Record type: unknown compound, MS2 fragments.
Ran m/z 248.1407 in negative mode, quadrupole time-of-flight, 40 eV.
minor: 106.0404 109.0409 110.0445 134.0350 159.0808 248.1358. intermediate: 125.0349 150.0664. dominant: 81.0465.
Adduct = [M-H]-
Formula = C13H19N3O2
Smiles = Cc1cc(C(=O)N2CCOC3CCCCC32)[nH]n1
